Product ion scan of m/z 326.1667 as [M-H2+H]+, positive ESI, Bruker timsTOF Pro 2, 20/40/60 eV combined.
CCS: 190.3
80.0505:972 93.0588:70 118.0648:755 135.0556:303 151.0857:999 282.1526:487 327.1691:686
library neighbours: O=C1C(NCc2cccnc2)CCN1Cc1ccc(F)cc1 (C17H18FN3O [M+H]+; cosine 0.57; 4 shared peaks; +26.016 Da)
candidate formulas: C19H22FN3O (+1.2 ppm), C13H24F3N3O3 (-5.8 ppm), C15H28ClF2NO2 (-7.9 ppm); 29 CHNOPSFCl formulas within 10 ppm
formula: C19H22FN3O
fragments: 151.0857 C8H11N2O+; 135.0556 C7H7N2O+
rdbe: 10
smiles: CN(C)c1ccc(C(=O)N2CCC(Cc3ccc(F)cc3)C2)cn1
